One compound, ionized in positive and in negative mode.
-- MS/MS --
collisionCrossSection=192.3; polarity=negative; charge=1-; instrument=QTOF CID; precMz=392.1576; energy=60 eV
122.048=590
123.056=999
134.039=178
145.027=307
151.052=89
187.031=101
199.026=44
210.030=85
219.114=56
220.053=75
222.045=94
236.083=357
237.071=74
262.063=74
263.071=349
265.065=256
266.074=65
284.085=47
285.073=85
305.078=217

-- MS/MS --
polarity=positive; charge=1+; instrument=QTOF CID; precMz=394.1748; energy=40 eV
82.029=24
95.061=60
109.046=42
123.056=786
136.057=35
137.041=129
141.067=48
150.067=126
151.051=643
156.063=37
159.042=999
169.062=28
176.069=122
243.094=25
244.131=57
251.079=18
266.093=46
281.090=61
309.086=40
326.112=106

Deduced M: 393.1649 from 392.1576 as [M-H]-, 393.1675 from 394.1748 as [M+H]+.
FORMULA	C20H22F3N3O2
FRAGMENTS	from the [M+H]+ precursor, 326.112 C15H15F3N3O2+; 244.131 C13H17F3N+; 159.042 C8H6F3+; 151.051 C7H7N2O2+; 95.061 C5H7N2+
SMILES	Cc1nc(C(=O)N(Cc2ccccc2C(F)(F)F)C2CCCC2)c(=O)[nH]c1C
